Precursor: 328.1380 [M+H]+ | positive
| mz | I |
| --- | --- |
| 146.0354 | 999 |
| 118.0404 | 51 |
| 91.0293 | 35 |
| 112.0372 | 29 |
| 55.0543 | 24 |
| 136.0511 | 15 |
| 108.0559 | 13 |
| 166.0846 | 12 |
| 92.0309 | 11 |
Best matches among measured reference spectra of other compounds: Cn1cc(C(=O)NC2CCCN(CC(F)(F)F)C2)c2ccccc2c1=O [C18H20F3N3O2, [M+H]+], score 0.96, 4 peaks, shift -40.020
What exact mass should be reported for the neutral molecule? 327.1307
Formula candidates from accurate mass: C14H16F3N5O (+0.1 ppm), C11H17F4N5O2 (-3.4 ppm), C11H18ClN9O (-4.8 ppm); 22 CHNOPSFCl formulas within 5 ppm
Molecular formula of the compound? C14H16F3N5O
Label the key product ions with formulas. 146.0354 C7H4N3O+, 118.0404 C6H4N3+
Substructure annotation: amide, tertiary amine, piperidine, pyrazole, trifluoromethyl
In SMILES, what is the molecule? O=C(NC1CCN(CC(F)(F)F)CC1)c1cnn2ccncc12
Which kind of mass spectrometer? Orbitrap ID-X
CE: NCE 60%
